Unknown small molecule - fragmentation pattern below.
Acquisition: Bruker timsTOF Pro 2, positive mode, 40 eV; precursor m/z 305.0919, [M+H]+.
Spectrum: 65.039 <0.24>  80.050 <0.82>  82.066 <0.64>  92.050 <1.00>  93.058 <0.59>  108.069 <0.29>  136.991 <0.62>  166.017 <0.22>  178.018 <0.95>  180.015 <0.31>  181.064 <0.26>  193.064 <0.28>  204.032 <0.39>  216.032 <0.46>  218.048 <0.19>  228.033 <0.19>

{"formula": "C13H13ClN6O", "smiles": "COC1CN(c2ncc(C#N)cc2Cl)CC1c1c[nH]nn1"}
